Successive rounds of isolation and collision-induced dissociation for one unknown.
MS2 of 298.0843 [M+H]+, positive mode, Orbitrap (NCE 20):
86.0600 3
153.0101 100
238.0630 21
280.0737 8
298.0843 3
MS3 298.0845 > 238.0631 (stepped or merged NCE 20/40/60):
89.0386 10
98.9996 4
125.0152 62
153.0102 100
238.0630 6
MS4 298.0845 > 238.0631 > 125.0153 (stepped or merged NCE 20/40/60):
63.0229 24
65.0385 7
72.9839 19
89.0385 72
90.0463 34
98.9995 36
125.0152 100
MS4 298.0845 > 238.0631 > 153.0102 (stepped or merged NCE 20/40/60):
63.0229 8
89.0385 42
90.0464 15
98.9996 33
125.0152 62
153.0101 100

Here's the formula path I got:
C14H17ClNO4+ -(C2H4O2)-> C12H13ClNO2+ -(C5H7NO2)-> C7H6Cl+
C14H17ClNO4+ -(C2H4O2)-> C12H13ClNO2+ -(C4H7NO)-> C8H6ClO+
{"formula": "C14H16ClNO4", "smiles": "Cc1cccc(C(=O)N2CCOCC2CC(=O)O)c1Cl"}
